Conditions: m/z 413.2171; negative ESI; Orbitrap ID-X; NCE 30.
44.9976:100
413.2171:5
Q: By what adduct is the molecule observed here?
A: [M+HCOO]-
Q: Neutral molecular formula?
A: C20H32O6
Q: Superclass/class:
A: Lipids and lipid-like molecules / Prenol lipids
Q: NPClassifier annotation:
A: Terpenoids / Diterpenoids / Grayanotoxane diterpenoids
Q: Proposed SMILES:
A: CC1(O)CC23CC(O)C4(O)C(C5OC5C4(C)C)C(C)(O)C2CCC1C3O
Q: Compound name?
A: Rhodojaponin III
